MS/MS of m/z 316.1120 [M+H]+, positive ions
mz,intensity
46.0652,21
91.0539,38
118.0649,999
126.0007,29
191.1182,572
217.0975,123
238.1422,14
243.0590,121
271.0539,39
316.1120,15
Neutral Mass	315.1041
Formula	C16H17N3O2S
Diagnostic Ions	91.0539 = benzyl/tropylium
Smiles	CCNC(=O)C1Cc2ccccc2N1C(=O)Nc1cccs1
Instrument	Orbitrap ID-X
Collision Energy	stepped or merged NCE 15/20/60
